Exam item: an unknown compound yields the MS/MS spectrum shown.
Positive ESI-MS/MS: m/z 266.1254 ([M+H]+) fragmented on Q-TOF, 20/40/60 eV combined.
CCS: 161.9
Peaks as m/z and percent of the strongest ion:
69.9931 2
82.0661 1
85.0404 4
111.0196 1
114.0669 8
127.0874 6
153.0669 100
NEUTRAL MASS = 265.1175
PRECURSOR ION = C11H16N5O3+
FRAGMENTS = 153.0669 C7H9N2O2+; 127.0874 C6H11N2O+; 114.0669 C4H8N3O+; 85.0404 C3H5N2O+
FORMULA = C11H15N5O3
RDBE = 7
GROUPS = urea
SMILES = C(C)(C)c1cc(NC(=O)NCc2nc(C)no2)no1
